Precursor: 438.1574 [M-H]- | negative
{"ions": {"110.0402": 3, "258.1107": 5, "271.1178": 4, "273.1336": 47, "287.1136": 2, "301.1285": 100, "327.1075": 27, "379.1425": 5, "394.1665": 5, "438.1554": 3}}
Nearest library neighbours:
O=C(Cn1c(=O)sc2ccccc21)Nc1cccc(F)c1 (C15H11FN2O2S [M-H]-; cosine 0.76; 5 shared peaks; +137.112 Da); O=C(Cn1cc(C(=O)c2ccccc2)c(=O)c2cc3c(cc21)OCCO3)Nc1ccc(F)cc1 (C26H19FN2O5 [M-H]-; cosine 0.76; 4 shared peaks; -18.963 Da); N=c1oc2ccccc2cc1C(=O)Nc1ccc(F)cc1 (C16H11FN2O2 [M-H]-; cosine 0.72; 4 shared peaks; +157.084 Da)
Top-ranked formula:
C22H22FN5O4
Substructures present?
amide, methoxy, benzene ring, pyrimidine, aryl fluoride
Output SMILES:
CCCc1nc2c3cc(OC)c(OC)cc3n(CC(=O)Nc3ccc(F)cc3)c(=O)n2n1
Which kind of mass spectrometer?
Orbitrap ID-X
CE:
NCE 20
